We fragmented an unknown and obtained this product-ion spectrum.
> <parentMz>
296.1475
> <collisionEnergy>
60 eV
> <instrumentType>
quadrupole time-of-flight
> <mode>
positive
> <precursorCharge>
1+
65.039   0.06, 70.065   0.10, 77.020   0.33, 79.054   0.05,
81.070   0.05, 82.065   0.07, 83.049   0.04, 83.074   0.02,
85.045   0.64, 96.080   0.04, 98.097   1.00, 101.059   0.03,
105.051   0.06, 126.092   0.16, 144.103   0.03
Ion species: [M+H]+
What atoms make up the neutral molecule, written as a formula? C13H20F3NO3
Report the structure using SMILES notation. CC1C(C(=O)O)CCCN1C(=O)CC(C)(C)C(F)(F)F
